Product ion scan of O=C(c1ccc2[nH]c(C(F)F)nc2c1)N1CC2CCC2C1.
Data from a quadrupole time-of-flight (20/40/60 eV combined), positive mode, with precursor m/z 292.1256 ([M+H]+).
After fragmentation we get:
Minor (<5%)	90.0338 116.0374 140.0311 169.0577
Intermediate (5-30%)	79.0542 81.0698 117.0451 147.0359 175.0309
Dominant (>30%)	167.0421 195.0380 292.1264
